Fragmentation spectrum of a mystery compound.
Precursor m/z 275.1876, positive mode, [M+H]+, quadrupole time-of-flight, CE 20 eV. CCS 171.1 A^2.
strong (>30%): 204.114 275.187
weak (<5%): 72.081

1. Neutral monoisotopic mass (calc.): 274.1794
2. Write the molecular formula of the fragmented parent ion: C15H23N4O+
3. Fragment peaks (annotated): 204.114 C11H14N3O+
4. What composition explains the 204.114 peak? C11H14N3O+
5. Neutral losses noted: C4H9N (pyrrolidine) to 204.114
6. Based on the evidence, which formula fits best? C15H22N4O
7. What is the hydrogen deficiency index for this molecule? 7
8. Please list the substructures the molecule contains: urea; pyridine; piperidine; pyrrolidine
9. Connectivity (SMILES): C1CCCN1C(=O)Nc1ccc(N2CCCCC2)nc1
10. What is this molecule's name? N-[6-(piperidin-1-yl)pyridin-3-yl]pyrrolidine-1-carboxamide
